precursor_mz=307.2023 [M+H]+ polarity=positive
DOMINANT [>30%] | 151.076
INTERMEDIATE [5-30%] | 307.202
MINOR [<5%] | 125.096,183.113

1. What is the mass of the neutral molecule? 306.1943
2. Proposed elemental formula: C17H26N2O3
3. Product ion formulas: 151.076 C9H11O2+
4. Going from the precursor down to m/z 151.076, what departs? C8H16N2O
5. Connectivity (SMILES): C1CN(C(C)=O)CCC1CNC(=O)c1cc(C(C)C)oc1C
6. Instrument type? Bruker timsTOF Pro 2
7. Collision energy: 20 eV
8. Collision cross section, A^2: 179.1
